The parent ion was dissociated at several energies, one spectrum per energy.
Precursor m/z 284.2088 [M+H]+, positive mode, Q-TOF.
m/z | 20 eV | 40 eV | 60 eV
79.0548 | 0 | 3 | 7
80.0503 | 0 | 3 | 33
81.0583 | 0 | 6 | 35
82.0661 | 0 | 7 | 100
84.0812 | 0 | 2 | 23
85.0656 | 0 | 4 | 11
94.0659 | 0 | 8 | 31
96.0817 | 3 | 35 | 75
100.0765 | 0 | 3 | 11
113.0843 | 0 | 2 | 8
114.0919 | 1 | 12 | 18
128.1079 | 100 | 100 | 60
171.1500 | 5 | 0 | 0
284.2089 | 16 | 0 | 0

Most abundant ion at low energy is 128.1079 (C7H14NO+); at high energy it is 82.0661 (C5H8N+).
{"fragments": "128.1079 C7H14NO+, 114.0919 C6H12NO+, 100.0765 C5H10NO+, 96.0817 C6H10N+, 94.0659 C6H8N+, 85.0656 C5H9O+, 84.0812 C5H10N+, 82.0661 C5H8N+", "formula": "C13H25N5O2", "smiles": "COC1CC(CN(C)Cc2nc(N(C)C)no2)N(C)C1"}
